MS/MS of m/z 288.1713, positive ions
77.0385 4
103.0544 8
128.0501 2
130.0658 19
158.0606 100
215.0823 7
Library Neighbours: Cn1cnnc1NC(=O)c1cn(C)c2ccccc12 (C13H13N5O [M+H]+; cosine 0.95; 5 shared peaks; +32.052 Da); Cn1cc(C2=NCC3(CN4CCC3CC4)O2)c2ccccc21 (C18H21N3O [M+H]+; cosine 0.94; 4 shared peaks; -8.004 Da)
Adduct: [M+H]+
Candidate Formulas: C16H21N3O2 (+2.3 ppm), C13H25ClF3N (+4.4 ppm), C11H21F4N3O (+6.8 ppm); 14 CHNOPSFCl formulas within 10 ppm
Formula: C16H21N3O2
Smiles: Cc1[nH]c2ccccc2c1C(=O)NCC(=O)NC(C)(C)C
Name: N-tert-butyl-2-[(2-methyl-1H-indol-3-yl)formamido]acetamide
Instrument: Bruker timsTOF Pro 2
Collision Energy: stepped 20/40/60 eV
Ccs: 174.2
